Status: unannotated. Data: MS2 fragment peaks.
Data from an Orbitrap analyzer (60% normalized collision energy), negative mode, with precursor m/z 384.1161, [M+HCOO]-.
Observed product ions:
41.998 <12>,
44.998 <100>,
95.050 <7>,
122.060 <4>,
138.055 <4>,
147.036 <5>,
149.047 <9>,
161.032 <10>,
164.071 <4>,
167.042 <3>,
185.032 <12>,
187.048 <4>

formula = C16H16F3N3O2
smiles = Cc1cc(C(=O)NC2CN(c3cc(C(F)(F)F)ccn3)C2)c(C)o1
